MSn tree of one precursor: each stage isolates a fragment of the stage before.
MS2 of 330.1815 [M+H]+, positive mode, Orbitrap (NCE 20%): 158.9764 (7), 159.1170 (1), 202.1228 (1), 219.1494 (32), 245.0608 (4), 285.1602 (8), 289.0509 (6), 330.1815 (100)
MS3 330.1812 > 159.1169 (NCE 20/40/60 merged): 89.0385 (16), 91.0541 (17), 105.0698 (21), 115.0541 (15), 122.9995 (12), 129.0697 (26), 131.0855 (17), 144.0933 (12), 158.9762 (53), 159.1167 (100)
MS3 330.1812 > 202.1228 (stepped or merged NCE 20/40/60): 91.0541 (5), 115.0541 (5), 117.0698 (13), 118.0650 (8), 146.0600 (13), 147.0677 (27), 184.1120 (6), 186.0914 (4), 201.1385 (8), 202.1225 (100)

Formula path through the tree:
C18H24N3O3+ -(C6H9N3O3)-> C12H15+
C18H24N3O3+ -(C5H8N2O2)-> C13H16NO+
FORMULA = C18H23N3O3
NAME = Lenalidomide-C5-NH2
SMILES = NCCCCCc1cccc2c1CN(C1CCC(=O)NC1=O)C2=O
